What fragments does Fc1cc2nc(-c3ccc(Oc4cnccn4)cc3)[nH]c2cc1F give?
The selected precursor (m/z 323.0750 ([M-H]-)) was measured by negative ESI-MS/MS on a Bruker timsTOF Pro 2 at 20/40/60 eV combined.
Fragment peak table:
* (177.027, 3)
* (216.051, 31)
* (228.050, 2)
* (244.047, 45)
* (254.054, 17)
* (267.062, 4)
* (268.068, 6)
* (295.080, 14)
* (323.076, 100)
CCS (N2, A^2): 185.9
